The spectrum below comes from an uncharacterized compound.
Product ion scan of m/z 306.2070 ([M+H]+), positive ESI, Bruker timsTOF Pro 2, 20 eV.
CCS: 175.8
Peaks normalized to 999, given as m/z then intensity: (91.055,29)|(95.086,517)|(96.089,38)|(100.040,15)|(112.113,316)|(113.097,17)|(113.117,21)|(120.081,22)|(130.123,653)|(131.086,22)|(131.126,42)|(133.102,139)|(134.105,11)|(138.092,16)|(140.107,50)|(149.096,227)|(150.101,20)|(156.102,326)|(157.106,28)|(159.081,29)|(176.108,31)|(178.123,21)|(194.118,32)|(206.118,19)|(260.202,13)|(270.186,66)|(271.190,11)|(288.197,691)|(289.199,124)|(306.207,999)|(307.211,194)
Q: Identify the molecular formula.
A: C18H27NO3
Q: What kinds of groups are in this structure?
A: amide; alcohol; benzene ring
Q: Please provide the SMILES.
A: CC(c1ccccc1)C(C)(O)C(=O)NCC1CCC(C)(C)O1
